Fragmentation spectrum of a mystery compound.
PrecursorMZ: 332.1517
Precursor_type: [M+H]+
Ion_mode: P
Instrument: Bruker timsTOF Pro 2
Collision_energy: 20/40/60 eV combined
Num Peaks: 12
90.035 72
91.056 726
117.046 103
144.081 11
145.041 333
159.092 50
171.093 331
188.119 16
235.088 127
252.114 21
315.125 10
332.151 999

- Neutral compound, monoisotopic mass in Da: 331.1433
- Assign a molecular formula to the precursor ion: C19H18N5O+
- Write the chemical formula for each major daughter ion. 171.093 C11H11N2+, 159.092 C10H11N2+, 145.041 C8H5N2O+, 117.046 C7H5N2+, 91.056 C7H7+
- The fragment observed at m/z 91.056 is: C7H7+
- Seeing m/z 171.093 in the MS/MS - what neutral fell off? C8H7N3O
- Which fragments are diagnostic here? 91.056 = benzyl/tropylium
- Formula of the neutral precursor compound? C19H17N5O
- Note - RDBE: 14
- Which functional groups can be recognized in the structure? amide; benzene ring; imidazole; pyrazole
- What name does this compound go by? N-[(1-benzyl-1H-imidazol-2-yl)methyl]-1H-indazole-7-carboxamide
- Elucidated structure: O=C(NCc1nccn1Cc1ccccc1)c1cccc2cn[nH]c12
